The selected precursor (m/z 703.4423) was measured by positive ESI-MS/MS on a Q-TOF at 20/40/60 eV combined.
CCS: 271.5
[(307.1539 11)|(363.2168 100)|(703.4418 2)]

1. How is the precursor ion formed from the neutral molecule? [2M+Na]+
2. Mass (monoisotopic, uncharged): 340.2263
3. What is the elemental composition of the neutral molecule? C20H28N4O
4. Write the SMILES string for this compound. CC(C)(C)n1cc(C(=O)N2CCCCC2CCc2ccccc2)nn1
